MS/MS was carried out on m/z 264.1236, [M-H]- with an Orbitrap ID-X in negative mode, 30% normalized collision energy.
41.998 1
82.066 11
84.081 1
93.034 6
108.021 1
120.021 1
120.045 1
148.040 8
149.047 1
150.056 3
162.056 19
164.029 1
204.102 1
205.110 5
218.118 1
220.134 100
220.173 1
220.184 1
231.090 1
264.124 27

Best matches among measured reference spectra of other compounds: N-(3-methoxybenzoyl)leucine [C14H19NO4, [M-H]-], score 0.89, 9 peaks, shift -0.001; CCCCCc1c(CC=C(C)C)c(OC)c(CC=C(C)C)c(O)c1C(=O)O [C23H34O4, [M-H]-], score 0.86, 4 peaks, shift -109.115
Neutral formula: C14H19NO4
Annotated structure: COc1ccc(C(=O)NC(CC(C)C)C(=O)O)cc1
